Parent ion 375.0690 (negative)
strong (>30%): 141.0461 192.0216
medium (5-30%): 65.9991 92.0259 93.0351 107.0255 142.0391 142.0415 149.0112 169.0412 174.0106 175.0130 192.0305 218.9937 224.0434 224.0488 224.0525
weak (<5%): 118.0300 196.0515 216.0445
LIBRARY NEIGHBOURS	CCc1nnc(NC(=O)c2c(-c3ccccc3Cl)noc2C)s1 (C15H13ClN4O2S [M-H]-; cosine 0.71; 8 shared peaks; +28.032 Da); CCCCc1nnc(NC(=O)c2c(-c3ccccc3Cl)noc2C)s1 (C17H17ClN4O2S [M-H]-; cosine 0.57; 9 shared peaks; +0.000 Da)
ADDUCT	[M-H]-
FORMULA	C17H17ClN4O2S
GROUPS	amide, benzene ring, aryl chloride
SMILES	Cc1onc(-c2ccccc2Cl)c1C(=O)Nc1nnc(CC(C)C)s1
INSTRUMENT	Bruker timsTOF Pro 2
COLLISION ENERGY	60 eV
CCS	193.1
